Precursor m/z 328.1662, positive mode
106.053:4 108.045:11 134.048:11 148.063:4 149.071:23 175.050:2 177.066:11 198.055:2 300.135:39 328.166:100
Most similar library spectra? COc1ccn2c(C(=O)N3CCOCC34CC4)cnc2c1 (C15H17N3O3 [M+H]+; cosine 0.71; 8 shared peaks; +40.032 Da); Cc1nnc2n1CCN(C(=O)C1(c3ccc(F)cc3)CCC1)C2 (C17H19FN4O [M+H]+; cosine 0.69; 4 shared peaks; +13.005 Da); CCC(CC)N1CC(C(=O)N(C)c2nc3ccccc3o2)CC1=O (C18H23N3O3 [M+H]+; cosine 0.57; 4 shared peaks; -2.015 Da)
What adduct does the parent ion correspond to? [M+H]+
Based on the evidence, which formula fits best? C18H21N3O3
Structure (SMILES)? COc1ccn2c(C(=O)N3CC4(CCC4)C4COCC43)cnc2c1
Instrument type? Bruker timsTOF Pro 2
Collision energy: stepped 20/40/60 eV
Collision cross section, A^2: 180.2
